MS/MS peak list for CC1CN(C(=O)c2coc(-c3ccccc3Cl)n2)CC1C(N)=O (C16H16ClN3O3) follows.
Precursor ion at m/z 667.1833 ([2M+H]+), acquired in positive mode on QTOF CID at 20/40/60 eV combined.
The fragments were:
334.0960  999 "C16H17ClN3O3+"; 206.0010  379 "C10H5ClNO2+"; 317.0690  237 "C16H14ClN2O3+"; 224.0122  49; 178.0065  25 "C9H5ClNO+"
